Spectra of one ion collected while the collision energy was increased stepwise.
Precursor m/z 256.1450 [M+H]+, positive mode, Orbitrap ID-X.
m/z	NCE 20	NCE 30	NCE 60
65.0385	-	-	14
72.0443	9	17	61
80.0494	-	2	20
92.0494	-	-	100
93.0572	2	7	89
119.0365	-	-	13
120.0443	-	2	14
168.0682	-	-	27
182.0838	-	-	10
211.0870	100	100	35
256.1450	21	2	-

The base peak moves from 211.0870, C13H11N2O+, at the lowest energy to 92.0494, C6H6N+, at the highest.
FRAGMENTS	211.0870 C13H11N2O+; 182.0838 C12H10N2+; 120.0443 C7H6NO+; 119.0365 C7H5NO+; 93.0572 C6H7N+; 92.0494 C6H6N+; 80.0494 C5H6N+; 72.0443 C3H6NO+
FORMULA	C15H17N3O
SMILES	CN(C)C(=O)c1ccc(NCc2ccncc2)cc1
